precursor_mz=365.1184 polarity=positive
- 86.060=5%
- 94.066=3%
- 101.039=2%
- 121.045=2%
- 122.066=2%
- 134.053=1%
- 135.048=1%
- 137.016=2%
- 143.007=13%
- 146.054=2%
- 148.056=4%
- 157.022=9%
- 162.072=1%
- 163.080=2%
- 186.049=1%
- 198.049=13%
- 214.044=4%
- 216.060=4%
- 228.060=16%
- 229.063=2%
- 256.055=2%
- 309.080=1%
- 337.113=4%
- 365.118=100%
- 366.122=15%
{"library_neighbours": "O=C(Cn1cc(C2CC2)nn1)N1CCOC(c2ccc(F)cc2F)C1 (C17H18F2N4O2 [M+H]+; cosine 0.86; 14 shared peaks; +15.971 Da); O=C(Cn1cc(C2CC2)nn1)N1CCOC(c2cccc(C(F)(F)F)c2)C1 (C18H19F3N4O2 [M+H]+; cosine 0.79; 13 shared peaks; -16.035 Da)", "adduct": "[M+H]+", "formula": "C17H18ClFN4O2", "smiles": "O=C(Cn1cc(C2CC2)nn1)N1CCOC(c2ccc(F)c(Cl)c2)C1", "name": "1-[2-(3-chloro-4-fluorophenyl)morpholin-4-yl]-2-(4-cyclopropyl-1H-1,2,3-triazol-1-yl)ethan-1-one", "instrument": "Bruker timsTOF Pro 2", "collision_energy": "20/40/60 eV combined", "ccs": "186.7"}
